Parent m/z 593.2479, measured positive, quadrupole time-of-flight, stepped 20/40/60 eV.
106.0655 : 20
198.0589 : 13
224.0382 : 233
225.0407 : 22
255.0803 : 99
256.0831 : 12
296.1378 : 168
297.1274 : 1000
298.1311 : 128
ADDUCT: [2M+H]+
FORMULA: C14H20N2O3S
NAME: 4-(1,1-dioxo-1lambda6,2-thiazolidin-2-yl)-N-methyl-N-(propan-2-yl)benzamide
SMILES: CC(C)N(C)C(=O)c1ccc(N2CCCS2(=O)=O)cc1
